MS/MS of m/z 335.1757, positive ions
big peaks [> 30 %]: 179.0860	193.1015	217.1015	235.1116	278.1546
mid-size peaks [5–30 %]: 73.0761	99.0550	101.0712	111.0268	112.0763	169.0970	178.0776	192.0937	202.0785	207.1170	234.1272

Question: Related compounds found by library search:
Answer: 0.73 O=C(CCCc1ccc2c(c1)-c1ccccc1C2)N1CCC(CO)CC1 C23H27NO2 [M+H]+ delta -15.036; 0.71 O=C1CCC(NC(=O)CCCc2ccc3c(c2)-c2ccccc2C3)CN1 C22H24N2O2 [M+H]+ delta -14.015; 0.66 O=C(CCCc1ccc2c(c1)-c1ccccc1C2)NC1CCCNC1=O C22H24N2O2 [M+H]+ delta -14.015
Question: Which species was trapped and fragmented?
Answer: [M+H]+
Question: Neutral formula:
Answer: C21H22N2O2
Question: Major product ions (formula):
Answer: 278.1546 C19H20NO+, 235.1116 C17H15O+, 217.1015 C17H13+, 193.1015 C15H13+, 179.0860 C14H11+
Question: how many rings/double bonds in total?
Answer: 12
Question: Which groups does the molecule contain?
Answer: amide; lactam; benzene ring; piperazine
Question: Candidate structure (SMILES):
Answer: O=C1CN(C(=O)CCCc2ccc3c(c2)-c2ccccc2C3)CCN1
Question: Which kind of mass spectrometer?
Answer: Bruker timsTOF Pro 2
Question: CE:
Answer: 40 eV
Question: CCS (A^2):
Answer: 181.3
